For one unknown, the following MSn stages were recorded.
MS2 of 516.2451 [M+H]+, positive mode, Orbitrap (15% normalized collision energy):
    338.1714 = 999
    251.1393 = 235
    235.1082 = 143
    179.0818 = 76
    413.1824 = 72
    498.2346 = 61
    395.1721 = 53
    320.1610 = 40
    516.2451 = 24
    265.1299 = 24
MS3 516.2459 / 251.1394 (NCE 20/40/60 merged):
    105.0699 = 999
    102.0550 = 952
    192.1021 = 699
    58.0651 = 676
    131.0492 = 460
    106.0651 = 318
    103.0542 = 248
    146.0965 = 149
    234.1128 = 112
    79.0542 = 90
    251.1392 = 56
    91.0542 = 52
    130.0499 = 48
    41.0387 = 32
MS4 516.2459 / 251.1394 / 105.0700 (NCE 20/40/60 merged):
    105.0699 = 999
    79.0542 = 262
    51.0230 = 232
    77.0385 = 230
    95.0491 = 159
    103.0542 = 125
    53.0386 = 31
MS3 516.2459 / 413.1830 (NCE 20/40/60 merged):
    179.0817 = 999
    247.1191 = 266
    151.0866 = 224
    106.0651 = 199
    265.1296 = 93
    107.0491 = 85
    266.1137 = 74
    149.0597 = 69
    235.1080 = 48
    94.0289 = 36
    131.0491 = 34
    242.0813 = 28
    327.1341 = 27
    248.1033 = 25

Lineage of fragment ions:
C25H34N5O7+, minus C12H15N3O4 gives C13H19N2O3+, minus C5H10N2O3 gives C8H9+
C25H34N5O7+, minus C4H9NO2 gives C21H25N4O5+
- Elemental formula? C25H33N5O7
- What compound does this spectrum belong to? Asterinin D
- Tentative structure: CCC(NC(=O)CC(NC(=O)C(CO)NC(=O)C(CC)NC(=O)c1ccc[nH]1)c1ccccc1)C(=O)O
